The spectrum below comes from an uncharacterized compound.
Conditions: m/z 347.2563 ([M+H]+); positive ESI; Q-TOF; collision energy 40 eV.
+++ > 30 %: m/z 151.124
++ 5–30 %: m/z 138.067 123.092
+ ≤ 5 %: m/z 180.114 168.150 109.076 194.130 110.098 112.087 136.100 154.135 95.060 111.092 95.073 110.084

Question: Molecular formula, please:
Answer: C18H30N6O
Question: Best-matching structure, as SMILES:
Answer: Cc1nn(C)c(C)c1CC(C)NC(=O)Nc1c(C)nn(C(C)C)c1C
